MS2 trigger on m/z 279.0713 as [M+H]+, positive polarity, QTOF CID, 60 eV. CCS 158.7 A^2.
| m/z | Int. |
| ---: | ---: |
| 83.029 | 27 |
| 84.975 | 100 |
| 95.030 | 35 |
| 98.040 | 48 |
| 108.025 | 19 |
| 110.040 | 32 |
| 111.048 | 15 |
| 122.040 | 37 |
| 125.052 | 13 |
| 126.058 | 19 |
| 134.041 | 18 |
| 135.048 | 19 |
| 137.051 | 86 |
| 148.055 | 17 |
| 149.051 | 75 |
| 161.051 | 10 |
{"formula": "C12H11FN4OS", "smiles": "O=C(Nc1ccc(F)cc1NC1CC1)c1csnn1"}
